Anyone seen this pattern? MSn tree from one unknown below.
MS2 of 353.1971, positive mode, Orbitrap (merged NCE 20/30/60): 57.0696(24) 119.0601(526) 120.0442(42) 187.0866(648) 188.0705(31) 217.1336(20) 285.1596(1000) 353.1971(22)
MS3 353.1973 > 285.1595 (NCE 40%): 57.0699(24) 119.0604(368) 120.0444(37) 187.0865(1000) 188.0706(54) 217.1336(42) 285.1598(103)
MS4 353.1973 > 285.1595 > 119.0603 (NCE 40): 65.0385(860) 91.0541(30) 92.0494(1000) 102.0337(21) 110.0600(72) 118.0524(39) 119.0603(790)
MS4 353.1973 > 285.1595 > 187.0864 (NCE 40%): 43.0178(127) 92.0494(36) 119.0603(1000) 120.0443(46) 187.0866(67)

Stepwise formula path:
C20H25N4O2+ -(C3H4N2)-> C17H21N2O2+ -(C6H10O)-> C11H11N2O+
PRECURSOR_TYPE: [M+H]+
Chemical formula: C20H24N4O2
Any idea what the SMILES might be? Cc1oc(-c2ccc(NC(=O)CC(C)(C)C)cc2)nc1Cn1cccn1
What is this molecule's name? 3,3-DIMETHYL-N-(4-{5-METHYL-4-[(1H-PYRAZOL-1-YL)METHYL]-1,3-OXAZOL-2-YL}PHENYL)BUTANAMIDE
